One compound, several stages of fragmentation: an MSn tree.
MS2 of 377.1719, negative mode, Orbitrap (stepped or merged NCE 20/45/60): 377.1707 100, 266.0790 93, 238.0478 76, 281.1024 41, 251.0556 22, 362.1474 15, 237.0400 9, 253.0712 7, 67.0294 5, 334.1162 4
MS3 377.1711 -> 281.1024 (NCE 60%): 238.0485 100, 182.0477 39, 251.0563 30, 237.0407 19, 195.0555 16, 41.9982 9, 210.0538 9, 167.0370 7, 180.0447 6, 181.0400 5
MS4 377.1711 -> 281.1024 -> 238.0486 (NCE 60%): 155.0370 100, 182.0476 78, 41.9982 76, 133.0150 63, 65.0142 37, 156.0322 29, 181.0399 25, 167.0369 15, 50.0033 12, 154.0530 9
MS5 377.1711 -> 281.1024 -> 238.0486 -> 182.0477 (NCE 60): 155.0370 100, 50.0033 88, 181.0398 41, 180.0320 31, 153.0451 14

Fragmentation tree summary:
C20H21N6O2- -(C5H8N2)-> C15H13N4O2- -(C3H7)-> C12H6N4O2- -(CN2O)-> C11H6N2O-
Q: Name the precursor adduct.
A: [M-H]-
Q: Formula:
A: C20H22N6O2
Q: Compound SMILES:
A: CCn1nccc1C(=O)Nc1cc(-c2cc3c(OC)cccc3n2CC)[nH]n1
